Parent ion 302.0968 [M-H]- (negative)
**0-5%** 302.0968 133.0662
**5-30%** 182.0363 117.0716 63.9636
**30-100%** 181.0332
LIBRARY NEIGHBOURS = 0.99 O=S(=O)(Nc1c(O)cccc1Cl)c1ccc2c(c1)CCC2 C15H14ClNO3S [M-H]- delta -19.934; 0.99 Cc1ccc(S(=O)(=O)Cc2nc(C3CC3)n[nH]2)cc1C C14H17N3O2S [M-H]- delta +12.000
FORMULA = C15H17N3O2S
GROUPS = sulfone, benzene ring
SMILES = O=S(=O)(Cc1nc(C2CC2)n[nH]1)c1ccc2c(c1)CCC2
INSTRUMENT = Bruker timsTOF Pro 2
COLLISION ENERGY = stepped 20/40/60 eV
CCS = 167.5
